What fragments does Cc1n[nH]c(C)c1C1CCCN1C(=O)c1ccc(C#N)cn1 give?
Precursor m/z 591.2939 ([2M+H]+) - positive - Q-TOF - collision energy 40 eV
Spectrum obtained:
200.081 (100) "C11H10N3O+", 296.151 (86) "C16H18N5O+", 182.071 (9) "C11H8N3+", 164.109 (8)
